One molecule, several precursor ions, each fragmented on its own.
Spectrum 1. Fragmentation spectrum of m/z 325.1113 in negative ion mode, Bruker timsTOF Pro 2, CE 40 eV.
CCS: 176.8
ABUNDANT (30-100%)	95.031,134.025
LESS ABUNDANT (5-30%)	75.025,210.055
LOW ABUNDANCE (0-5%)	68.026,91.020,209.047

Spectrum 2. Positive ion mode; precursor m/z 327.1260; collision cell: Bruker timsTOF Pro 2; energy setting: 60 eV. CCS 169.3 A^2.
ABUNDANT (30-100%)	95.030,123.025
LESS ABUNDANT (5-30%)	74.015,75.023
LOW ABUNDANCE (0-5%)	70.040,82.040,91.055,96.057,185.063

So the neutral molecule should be 326.1186 from 325.1113 as [M-H]-; 326.1187 from 327.1260 as [M+H]+.
FORMULA: C17H15FN4O2
FRAGMENTS: from the [M-H]- precursor, 210.055 C13H8NO2-, 134.025 C7H4NO2-, 95.031 C6H4F-
SMILES: O=C(Nc1cccc(OCCn2cncn2)c1)c1ccccc1F
